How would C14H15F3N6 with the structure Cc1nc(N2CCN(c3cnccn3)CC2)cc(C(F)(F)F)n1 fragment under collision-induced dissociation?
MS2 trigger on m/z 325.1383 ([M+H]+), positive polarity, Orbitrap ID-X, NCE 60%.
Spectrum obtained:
strong (>30%): 148.0865 204.0743
medium (5-30%): 95.0599 97.0392 122.0709 133.0630 137.0317 143.0412 149.0818 161.0317 163.0473 177.0631 202.0784
weak (<5%): 79.0286 106.0395 116.0301 119.0599 120.0553 157.0566 175.0676
